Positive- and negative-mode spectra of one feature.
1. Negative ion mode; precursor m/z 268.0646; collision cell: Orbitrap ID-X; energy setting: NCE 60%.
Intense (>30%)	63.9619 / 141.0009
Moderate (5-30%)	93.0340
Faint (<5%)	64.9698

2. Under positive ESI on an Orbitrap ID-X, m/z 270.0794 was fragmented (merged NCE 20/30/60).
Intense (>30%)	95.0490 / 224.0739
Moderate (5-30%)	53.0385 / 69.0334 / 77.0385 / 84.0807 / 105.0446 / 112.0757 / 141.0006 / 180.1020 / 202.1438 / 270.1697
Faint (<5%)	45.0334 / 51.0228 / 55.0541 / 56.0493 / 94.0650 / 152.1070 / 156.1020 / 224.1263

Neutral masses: 269.0719 from 268.0646 as [M-H]-, 269.0721 from 270.0794 as [M+H]+.
Which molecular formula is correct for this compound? C12H15NO4S. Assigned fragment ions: from the [M+H]+ precursor, 224.0739 C11H14NO2S+, 141.0006 C6H5O2S+, 95.0490 C6H7O+, 84.0807 C5H10N+, 77.0385 C6H5+. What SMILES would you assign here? O=C(O)C1CCCCN1S(=O)(=O)c1ccccc1.
